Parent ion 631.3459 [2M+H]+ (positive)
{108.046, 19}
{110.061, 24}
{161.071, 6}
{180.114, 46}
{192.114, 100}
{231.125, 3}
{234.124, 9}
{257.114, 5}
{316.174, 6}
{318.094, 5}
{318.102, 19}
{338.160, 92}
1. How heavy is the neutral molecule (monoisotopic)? 315.1695
2. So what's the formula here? C16H21N5O2
3. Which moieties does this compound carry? amide, lactam, pyrazole
4. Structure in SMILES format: Cc1cc[nH]c1C(=O)NCC1CC(=O)N(C)C1c1cnn(C)c1
5. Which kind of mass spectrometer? Bruker timsTOF Pro 2
6. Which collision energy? 40 eV
7. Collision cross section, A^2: 255.4
